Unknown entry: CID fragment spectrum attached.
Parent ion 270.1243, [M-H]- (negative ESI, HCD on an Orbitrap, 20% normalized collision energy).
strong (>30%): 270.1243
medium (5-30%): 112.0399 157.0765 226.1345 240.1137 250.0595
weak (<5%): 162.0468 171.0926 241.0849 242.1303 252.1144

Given [M-H]-, one obtains M = 270.1243 + 1.0073 = 271.1316 Da.
Candidate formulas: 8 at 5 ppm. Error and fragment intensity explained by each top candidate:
C7H21N5O4S +0.6 ppm, 68%
C10H18ClN7 +1.3 ppm, 20%
C15H17N3O2 -1.8 ppm, 91%
C7H19ClFN7O -2.9 ppm, 43%
C8H14FN9O +3.8 ppm, 40%
The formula C15H17N3O2 best accounts for the observed fragments, at -1.8 ppm and RDBE 9.
Main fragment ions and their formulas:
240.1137 C14H14N3O-, loss of formaldehyde (CH2O)
226.1345 C14H16N3-, loss of CO2
157.0765 C10H9N2-, loss of C5H7NO2
112.0399 C5H6NO2-, loss of C10H10N2
Substructure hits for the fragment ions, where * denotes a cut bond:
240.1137 *C1(NC(=O)c2cc(-c3ccc(C)cc3)n[nH]2)CC1
157.0765 *c1cc(-c2ccc(C)cc2)n[nH]1
112.0399 *C(=O)NC1(CO)CC1
Identified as Cc1ccc(-c2cc(C(=O)NC3(CO)CC3)[nH]n2)cc1 (molecular formula C15H17N3O2).
